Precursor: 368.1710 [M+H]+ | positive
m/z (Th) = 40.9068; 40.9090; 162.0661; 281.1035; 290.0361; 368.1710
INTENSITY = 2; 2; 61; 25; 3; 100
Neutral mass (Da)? 367.1644
So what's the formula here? C19H21N5O3
Structure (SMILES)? Nc1nc(C2CC2)ncc1C(=O)Nc1cccc(C(=O)N2CCOCC2)c1
Which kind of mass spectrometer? Orbitrap ID-X
CE: 20% (normalized)
